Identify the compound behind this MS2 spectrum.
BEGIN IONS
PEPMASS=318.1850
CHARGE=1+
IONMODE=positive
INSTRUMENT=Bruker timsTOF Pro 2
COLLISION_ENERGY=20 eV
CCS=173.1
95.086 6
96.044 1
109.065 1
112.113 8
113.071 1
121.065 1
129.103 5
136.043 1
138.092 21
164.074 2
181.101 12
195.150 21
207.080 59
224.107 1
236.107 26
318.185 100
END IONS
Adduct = [M+H]+
Formula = C14H27N3O3S
Smiles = CCN(CCCNC(=O)N1CC2C(C1)C2(C)C)S(C)(=O)=O
